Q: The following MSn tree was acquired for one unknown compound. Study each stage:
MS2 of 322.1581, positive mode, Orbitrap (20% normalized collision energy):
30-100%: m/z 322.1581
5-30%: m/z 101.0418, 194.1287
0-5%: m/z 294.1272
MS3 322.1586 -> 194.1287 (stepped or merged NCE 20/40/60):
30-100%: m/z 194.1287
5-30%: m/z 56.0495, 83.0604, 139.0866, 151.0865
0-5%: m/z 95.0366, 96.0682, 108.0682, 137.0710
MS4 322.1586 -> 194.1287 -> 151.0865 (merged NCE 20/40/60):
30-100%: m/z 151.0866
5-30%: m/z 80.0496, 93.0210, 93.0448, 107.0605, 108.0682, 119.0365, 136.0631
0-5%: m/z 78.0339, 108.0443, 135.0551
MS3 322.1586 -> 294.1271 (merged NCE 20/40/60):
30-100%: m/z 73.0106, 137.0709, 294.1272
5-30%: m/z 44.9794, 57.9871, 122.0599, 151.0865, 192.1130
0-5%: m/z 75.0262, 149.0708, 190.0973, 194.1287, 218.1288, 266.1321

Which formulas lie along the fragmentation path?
C16H24N3O2S+ -(C6H8OS)-> C10H16N3O+ -(C2H5N)-> C8H11N2O+
C16H24N3O2S+ -(C2H4)-> C14H20N3O2S+
adduct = [M+H]+
formula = C16H23N3O2S
smiles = COc1cncc(N2CCN(C(=O)C3(SC)CCC3)CC2)c1
